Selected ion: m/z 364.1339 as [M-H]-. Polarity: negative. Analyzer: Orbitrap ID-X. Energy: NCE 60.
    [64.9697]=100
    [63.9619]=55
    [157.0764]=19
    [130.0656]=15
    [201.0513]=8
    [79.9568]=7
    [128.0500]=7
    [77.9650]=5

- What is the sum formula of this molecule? C17H23N3O4S
- Exercise: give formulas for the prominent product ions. 157.0764 C10H9N2-, 130.0656 C9H8N-, 79.9568 O3S-, 77.9650 NO2S-, 64.9697 HO2S-, 63.9619 O2S-
- Groups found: carboxylic acid, sulfonamide, benzene ring, indole, piperidine
- Inferred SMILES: N1(S(=O)(=O)NC(Cc2c[nH]c3ccccc23)C(=O)O)CCC(C)CC1
